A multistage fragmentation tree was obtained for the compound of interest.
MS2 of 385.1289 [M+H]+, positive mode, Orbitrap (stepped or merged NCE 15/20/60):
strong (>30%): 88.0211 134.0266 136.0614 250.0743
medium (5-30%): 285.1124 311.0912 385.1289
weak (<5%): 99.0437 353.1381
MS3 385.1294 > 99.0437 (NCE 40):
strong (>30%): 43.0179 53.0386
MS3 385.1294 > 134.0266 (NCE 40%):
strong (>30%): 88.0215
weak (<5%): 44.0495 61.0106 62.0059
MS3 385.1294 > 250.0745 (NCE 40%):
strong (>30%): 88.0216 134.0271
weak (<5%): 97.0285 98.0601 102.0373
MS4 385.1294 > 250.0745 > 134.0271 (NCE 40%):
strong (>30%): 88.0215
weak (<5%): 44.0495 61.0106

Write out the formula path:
C14H21N6O5S+ -(C9H14N6O3S)-> C5H7O2+
C14H21N6O5S+ -(C10H13N5O3)-> C4H8NO2S+
C14H21N6O5S+ -(C5H5N5)-> C9H16NO5S+ -(C5H8O3)-> C4H8NO2S+
Which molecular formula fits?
C14H20N6O5S
Structure, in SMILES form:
c12ncnc(N)c1ncn2C1OC(CSCCC(N)C(=O)O)C(O)C1O
What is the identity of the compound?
S-adenosylhomocysteine
Known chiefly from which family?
Hominidae
